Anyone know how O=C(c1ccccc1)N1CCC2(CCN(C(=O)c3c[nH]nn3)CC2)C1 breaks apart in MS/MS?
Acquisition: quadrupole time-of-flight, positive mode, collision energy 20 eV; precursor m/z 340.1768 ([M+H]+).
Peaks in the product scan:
MAJOR (30-100%): 243.1499 [C15H19N2O+]; 312.1715; 340.1778 [C18H22N5O2+]. MODERATE (5-30%): 105.0341 [C7H5O+]; 122.0971 [C8H12N+]; 191.1185; 200.1080 [C13H14NO+]; 204.1140 [C11H14N3O+]. MINOR (0-5%): 70.0296 [C3H4NO+]; 122.0612 [C7H8NO+]; 163.1239; 214.1233 [C14H16NO+]; 226.1233 [C15H16NO+]; 245.1651 [C15H21N2O+]; 271.1451 [C16H19N2O2+]; 295.1445.
CCS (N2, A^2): 179.7
